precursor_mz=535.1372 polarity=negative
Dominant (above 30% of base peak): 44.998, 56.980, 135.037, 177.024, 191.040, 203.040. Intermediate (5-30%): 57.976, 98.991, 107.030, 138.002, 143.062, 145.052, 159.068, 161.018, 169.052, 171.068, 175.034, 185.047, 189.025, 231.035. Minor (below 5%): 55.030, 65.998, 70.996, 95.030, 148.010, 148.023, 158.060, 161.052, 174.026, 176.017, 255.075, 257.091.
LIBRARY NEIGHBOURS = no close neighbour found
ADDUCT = [M+HCOO]-
FORMULA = C25H20F2N6OS
FRAGMENTS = 203.040 C9H7N4S-, 191.040 C8H7N4S-, 177.024 C7H5N4S-, 135.037 C7H4FN2-, 56.980 C2HS-
SMILES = Cn1c(SCC(=O)N2N=C(c3ccc(F)cc3)CC2c2ccc(F)cc2)nnc1-c1ccncc1
INSTRUMENT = Orbitrap ID-X
COLLISION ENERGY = 60% (normalized)
